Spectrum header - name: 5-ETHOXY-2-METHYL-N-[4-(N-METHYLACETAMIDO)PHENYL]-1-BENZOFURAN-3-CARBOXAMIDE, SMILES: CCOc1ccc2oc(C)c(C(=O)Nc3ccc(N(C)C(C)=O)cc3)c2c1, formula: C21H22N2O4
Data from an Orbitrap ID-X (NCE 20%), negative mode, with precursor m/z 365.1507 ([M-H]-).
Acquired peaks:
Peak m/z  Intensity ion
-----------------------------
146.0362  7         C9H6O2-
175.0750  10        C11H11O2-
336.1093  3         C19H16N2O4-
365.1480  100       C21H21N2O4-
